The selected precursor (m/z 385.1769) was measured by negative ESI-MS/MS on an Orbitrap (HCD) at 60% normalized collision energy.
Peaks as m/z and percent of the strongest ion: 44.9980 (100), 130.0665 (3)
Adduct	[M+HCOO]-
Formula	C20H24N2O3
Smiles	C1(O)Cc2ccccc2C1NC(=O)NCc1ccccc1OC(C)C
